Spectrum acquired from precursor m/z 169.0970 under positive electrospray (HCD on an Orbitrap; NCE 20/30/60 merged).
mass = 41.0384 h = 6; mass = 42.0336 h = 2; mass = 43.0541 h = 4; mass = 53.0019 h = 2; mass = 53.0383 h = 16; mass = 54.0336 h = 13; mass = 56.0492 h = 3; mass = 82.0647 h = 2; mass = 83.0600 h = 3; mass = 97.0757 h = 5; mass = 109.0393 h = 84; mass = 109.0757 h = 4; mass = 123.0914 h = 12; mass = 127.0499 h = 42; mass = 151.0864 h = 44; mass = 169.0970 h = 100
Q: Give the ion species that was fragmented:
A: [M+H]+
Q: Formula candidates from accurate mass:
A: C8H12N2O2 (-0.9 ppm)
Q: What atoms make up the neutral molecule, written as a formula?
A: C8H12N2O2
Q: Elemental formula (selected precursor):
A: C8H13N2O2+
Q: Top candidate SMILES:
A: Cc1cc(C(=O)O)nn1C(C)C
